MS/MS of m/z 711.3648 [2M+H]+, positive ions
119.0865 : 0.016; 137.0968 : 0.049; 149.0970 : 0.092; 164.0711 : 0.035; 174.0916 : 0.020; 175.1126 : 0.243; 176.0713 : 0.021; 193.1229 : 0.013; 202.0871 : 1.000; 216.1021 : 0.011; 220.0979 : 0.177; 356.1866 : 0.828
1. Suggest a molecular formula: C21H25NO4
2. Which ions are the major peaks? 356.1866 C21H26NO4+; 220.0979 C12H14NO3+; 202.0871 C12H12NO2+; 175.1126 C12H15O+; 164.0711 C9H10NO2+; 149.0970 C10H13O+; 137.0968 C9H13O+
3. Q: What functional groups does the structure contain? lactam, alcohol, benzene ring
4. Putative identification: 7-[2-hydroxy-3-(2,3,6-trimethylphenoxy)propoxy]-1,2,3,4-tetrahydroquinolin-2-one
5. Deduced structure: Cc1ccc(C)c(OCC(O)COc2ccc3c(c2)NC(=O)CC3)c1C
6. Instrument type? Bruker timsTOF Pro 2
7. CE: 40 eV
8. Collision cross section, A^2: 259.7
